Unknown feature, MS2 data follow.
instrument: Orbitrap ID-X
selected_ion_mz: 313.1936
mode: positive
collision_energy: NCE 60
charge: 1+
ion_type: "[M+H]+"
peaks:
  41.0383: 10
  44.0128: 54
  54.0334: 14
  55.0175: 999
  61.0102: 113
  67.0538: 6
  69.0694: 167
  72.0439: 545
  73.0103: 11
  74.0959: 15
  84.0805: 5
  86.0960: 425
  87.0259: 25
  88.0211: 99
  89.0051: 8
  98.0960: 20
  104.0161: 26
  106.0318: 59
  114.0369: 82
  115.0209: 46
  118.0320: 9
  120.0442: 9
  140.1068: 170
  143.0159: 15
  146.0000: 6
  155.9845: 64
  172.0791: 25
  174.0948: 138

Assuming [M+H]+, what neutral mass results? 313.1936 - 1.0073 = 312.1863 Da.
13 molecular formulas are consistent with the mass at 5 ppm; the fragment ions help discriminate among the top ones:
C9H25FN8OS +2.3 ppm, 93%
C16H28N2O2S -2.6 ppm, 93%
C16H25FN2O3 +4.5 ppm, 77%
Result: C16H28N2O2S (-2.6 ppm, RDBE 4). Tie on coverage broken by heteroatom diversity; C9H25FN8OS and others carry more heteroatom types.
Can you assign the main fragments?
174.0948 C8H16NOS+, loss of C8H13NO
140.1068 C8H14NO+, loss of C8H15NOS
114.0369 C5H8NS+, loss of C11H21NO2
88.0211 C3H6NS+, loss of C13H23NO2
86.0960 C5H12N+, loss of C11H17NO2S
72.0439 C3H6NO+, loss of C13H23NOS
69.0694 C5H9+, loss of C11H20N2O2S
61.0102 C2H5S+, loss of C14H24N2O2
55.0175 C3H3O+, loss of C13H26N2OS
Identified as N-cyclopentyl-3-[3-(cyclopentylamino)-3-oxopropyl]sulfanylpropanamide (C16H28N2O2S); SMILES: O=C(CCSCCC(=O)NC1CCCC1)NC1CCCC1
